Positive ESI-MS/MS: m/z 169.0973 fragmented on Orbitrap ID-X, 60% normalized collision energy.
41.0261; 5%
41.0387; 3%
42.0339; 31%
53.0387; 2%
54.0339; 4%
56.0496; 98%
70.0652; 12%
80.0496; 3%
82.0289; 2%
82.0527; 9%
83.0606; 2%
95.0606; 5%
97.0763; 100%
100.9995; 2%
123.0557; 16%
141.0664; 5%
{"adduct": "[M+H]+", "formula": "C8H12N2O2", "fragments": "141.0664 C6H9N2O2+, 123.0557 C6H7N2O+, 97.0763 C5H9N2+, 95.0606 C5H7N2+, 82.0527 C4H6N2+", "neutral_losses": "C2H4 (ethylene) to 141.0664", "smiles": "CCn1nc(C)c(C(=O)O)c1C"}
